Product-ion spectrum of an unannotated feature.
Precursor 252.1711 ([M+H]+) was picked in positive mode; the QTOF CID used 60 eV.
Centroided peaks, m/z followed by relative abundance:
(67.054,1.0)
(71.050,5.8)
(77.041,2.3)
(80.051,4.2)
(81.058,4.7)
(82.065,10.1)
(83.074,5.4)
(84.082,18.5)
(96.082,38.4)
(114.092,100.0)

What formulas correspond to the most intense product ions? 114.092 C6H12NO+, 96.082 C6H10N+, 84.082 C5H10N+, 82.065 C5H8N+, 71.050 C4H7O+
Provide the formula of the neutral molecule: C13H21N3O2
Structural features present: alcohol; tertiary amine; pyrrolidine
Structure, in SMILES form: OCC1CCN(Cc2nc(C3CCCC3)no2)C1
